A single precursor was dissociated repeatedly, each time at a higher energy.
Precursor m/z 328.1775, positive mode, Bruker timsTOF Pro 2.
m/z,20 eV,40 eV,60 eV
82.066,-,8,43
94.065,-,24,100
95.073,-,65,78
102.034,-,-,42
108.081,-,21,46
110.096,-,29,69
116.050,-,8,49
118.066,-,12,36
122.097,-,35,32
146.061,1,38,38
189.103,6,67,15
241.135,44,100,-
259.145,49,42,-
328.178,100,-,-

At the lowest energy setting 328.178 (C17H22N5O2+) is the base peak; at the highest, 94.065 (C6H8N+) is.
{"adduct": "[M+H]+", "fragments": "259.145 C15H19N2O2+; 241.135 C15H17N2O+; 189.103 C11H13N2O+; 146.061 C9H8NO+; 122.097 C8H12N+; 118.066 C8H8N+; 116.050 C8H6N+; 110.096 C7H12N+", "formula": "C17H21N5O2", "name": "3-(2-{3-hydroxy-3-[(1H-1,2,3-triazol-1-yl)methyl]piperidin-1-yl}ethoxy)benzonitrile", "smiles": "N#Cc1cccc(OCCN2CCCC(O)(Cn3ccnn3)C2)c1"}
